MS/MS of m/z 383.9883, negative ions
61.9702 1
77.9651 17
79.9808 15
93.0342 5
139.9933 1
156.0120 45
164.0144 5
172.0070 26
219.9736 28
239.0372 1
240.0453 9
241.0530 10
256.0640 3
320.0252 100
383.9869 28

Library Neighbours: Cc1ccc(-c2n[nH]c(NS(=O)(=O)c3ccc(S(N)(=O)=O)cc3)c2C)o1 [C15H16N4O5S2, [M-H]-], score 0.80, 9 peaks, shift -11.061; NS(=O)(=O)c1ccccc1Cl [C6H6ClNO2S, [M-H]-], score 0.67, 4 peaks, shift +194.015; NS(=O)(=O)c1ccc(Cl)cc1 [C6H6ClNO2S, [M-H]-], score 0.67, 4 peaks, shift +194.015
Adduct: [M-H]-
Neutral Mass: 384.9958
Formula: C14H12ClN3O4S2
Fragments: 156.0120 C6H6NO2S-; 79.9808 H2NO2S-; 77.9651 NO2S-
Class: Benzenoids > Benzene and substituted derivatives > Sulfanilides
Groups: aniline nitrogen, sulfonamide, benzene ring, indole, aryl chloride
Smiles: NS(=O)(=O)c1ccc(S(=O)(=O)Nc2cccc3c(Cl)c[nH]c23)cc1
Name: Indisulam
Instrument: Orbitrap ID-X
Collision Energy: NCE 20/30/60 merged
